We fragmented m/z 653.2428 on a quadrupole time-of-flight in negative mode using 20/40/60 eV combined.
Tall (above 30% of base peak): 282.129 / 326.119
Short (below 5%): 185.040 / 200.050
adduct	[2M-H]-
neutral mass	327.1253
formula	C14H21N3O4S
groups	carboxylic acid, sulfonamide, pyridine, piperidine
smiles	c1(S(=O)(=O)N2CCCCC2CC(=O)O)ccc(N(C)C)nc1
